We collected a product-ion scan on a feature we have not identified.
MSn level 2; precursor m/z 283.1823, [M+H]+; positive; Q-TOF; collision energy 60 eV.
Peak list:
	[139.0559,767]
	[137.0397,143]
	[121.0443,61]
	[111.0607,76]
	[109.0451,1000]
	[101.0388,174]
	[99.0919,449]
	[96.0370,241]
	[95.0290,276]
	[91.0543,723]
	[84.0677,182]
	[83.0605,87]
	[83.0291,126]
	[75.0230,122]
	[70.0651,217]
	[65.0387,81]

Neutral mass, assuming [M+H]+: 283.1823 - 1.0073 = 282.1750 Da.
Exam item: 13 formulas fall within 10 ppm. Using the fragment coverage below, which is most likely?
C15H23FN2O2 +2.4 ppm, 96%
C10H24ClFN6 +5.4 ppm, 37%
C15H26N2OS -5.5 ppm, 39%
C18H22N2O +6.4 ppm, 46%
C8H20F2N8O +7.8 ppm, 25%
The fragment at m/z 109.0451 argues against C18H22N2O, since only C15H23FN2O2 gives a fit, namely C7H6F+.
C15H23FN2O2 is favoured by the fragmentation data (+2.4 ppm; RDBE 5).
Interpretation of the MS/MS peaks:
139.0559 C8H8FO+, loss of C7H16N2O
109.0451 C7H6F+, loss of C8H18N2O2; fluorobenzyl
99.0919 C5H11N2+, loss of C10H13FO2
96.0370 C6H5F+, loss of C9H19N2O2
95.0290 C6H4F+, loss of C9H20N2O2
91.0543 C7H7+, loss of C8H17FN2O2; benzyl/tropylium
70.0651 C4H8N+, loss of C11H16FNO2
Which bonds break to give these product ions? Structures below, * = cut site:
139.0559 *Cc1cc(CO)ccc1F
96.0370 *c1ccc(F)c(*)c1
95.0290 *c1ccc(F)c(*)c1
So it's N1(Cc2cc(CO)ccc2F)CCN(CC(C)O)CC1, which fits C15H23FN2O2.
